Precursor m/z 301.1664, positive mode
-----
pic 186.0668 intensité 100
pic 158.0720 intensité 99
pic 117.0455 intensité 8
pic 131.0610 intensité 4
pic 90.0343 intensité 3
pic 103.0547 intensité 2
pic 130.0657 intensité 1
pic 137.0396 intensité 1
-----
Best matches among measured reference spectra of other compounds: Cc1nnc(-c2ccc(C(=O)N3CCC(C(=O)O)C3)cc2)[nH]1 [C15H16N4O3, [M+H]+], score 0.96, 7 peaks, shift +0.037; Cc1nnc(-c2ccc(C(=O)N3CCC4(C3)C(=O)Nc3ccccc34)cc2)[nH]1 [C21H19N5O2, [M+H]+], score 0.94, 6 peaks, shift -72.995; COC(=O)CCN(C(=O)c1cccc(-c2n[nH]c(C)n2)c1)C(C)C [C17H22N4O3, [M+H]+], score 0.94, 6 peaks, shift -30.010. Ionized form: [M+H]+. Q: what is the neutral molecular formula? C16H20N4O2. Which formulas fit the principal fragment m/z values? 186.0668 C10H8N3O+, 158.0720 C9H8N3+, 90.0343 C6H4N+. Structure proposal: CCOC1CC(NC(=O)c2ccc(-c3nnc(C)[nH]3)cc2)C1. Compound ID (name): 4-(5-methyl-4H-1,2,4-triazol-3-yl)-N-[(1s,3s)-3-ethoxycyclobutyl]benzamide. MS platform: Bruker timsTOF Pro 2. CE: 40 eV. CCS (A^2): 176.8.
